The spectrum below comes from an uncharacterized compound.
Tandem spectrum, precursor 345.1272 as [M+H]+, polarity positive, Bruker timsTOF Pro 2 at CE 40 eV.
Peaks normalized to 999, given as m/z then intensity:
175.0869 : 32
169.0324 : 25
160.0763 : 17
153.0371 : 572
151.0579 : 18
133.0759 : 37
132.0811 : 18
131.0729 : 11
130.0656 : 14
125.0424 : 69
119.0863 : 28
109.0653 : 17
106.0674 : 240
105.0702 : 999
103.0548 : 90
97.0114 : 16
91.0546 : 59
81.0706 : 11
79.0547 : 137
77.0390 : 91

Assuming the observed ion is [M+H]+, M is 345.1272 - 1.0073 = 344.1199 Da.
Mass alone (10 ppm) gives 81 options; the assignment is C18H20N2O3S, error +1.3 ppm, RDBE 10.
Product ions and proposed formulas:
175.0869 C10H11N2O+, loss of C8H10O2S
153.0371 C8H9OS+, loss of C10H12N2O2
133.0759 C8H9N2+, loss of C10H12O3S
125.0424 C7H9S+, loss of C11H12N2O3
105.0702 C8H9+, loss of C10H12N2O3S
103.0548 C8H7+, loss of C10H14N2O3S
91.0546 C7H7+, loss of C11H14N2O3S
79.0547 C6H7+, loss of C12H14N2O3S
77.0390 C6H5+, loss of C12H16N2O3S; phenyl
These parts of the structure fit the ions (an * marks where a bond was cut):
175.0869 *NC1CCN(c2ccccc2)C1=O
105.0702 *c1ccc(C)c(C)c1
103.0548 *c1ccc(C)c(C)c1
79.0547 *c1ccccc1
Identified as Cc1ccc(S(=O)(=O)NC2CCN(c3ccccc3)C2=O)cc1C (molecular formula C18H20N2O3S).
Positional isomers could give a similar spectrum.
